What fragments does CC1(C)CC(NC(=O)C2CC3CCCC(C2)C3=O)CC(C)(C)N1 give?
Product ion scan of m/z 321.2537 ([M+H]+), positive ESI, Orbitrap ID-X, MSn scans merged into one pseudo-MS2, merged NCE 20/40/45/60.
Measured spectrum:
+++ [>30%]: 58.065 [C3H8N+] / 84.081 [C5H10N+] / 123.117 [C9H15+] / 321.254 [C19H33N2O2+]. ++ [5-30%]: 67.054 [C5H7+] / 81.070 [C6H9+] / 109.101 [C8H13+] / 248.165 [C15H22NO2+]. + [<5%]: 57.070 [C4H9+] / 95.085 [C7H11+] / 182.118 [C10H16NO2+] / 304.227 [C19H30NO2+].
